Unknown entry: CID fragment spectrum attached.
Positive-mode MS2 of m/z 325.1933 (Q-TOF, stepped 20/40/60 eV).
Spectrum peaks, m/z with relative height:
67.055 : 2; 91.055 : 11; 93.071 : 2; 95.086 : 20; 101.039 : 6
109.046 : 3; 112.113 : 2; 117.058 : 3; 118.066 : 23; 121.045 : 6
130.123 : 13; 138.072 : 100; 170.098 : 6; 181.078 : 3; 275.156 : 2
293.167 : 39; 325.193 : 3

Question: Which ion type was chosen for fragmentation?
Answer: [M+H]+
Question: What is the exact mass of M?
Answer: 324.1849
Question: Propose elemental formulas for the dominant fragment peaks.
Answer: 293.167 C16H22FN2O2+, 170.098 C9H13FNO+, 138.072 C8H9FN+, 130.123 C7H16NO+, 121.045 C8H6F+, 95.086 C7H11+, 91.055 C7H7+
Question: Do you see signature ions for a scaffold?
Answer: 109.046 = fluorobenzyl, 91.055 = benzyl/tropylium
Question: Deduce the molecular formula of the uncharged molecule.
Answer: C17H25FN2O3
Question: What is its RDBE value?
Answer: 6
Question: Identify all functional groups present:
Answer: alcohol, methoxy, urea, benzene ring, aryl fluoride
Question: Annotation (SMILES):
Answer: COC(CNC(=O)NC1CCCCC1CO)c1ccc(F)cc1
